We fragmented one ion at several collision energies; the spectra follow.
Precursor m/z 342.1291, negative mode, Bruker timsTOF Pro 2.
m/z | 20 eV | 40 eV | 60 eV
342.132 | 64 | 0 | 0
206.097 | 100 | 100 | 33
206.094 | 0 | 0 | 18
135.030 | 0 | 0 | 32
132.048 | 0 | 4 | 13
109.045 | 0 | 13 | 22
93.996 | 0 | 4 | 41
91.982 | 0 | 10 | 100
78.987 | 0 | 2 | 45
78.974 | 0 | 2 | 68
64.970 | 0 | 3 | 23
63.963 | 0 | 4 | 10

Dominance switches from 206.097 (C7H16N3O2S-) to 91.982 (CH2NO2S-) across the collision energy range.
Name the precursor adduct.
[M-H]-
Molecular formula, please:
C15H22FN3O3S
Structure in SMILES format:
C1CN(C(=O)Cc2ccccc2F)CCN1CCNS(C)(=O)=O
